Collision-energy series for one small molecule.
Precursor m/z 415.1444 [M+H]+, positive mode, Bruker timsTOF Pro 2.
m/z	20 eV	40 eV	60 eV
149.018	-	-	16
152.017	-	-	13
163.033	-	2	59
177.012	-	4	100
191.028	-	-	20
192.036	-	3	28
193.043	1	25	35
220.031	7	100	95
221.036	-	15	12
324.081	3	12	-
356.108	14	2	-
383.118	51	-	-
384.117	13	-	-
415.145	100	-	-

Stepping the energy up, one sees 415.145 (C20H23N4O4S+) lose its lead to 177.012 (C8H5N2OS+).
Q: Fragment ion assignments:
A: 383.118 C19H19N4O3S+; 356.108 C18H18N3O3S+; 324.081 C17H14N3O2S+; 193.043 C9H9N2OS+; 192.036 C9H8N2OS+; 191.028 C9H7N2OS+; 177.012 C8H5N2OS+; 163.033 C8H7N2S+
Q: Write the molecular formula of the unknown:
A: C20H22N4O4S
Q: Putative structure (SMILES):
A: CNC(=O)C(NC(=O)c1sc2nc(COC)nc(OC)c2c1C)c1ccccc1
Q: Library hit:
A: (2R)-2-{[4-methoxy-2-(methoxymethyl)-5-methylthieno[2,3-d]pyrimidin-6-yl]formamido}-N-methyl-2-phenylacetamide
